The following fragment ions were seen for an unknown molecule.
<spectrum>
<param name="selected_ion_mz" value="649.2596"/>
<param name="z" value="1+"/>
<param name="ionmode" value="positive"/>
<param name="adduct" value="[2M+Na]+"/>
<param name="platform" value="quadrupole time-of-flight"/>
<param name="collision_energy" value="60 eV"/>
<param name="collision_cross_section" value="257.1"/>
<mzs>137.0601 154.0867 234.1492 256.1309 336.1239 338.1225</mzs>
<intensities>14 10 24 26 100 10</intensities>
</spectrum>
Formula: C15H23NO4S
Smiles: S(C)(=O)(=O)C1CCCCC1NC(=O)c1cc(C)c(CC)o1
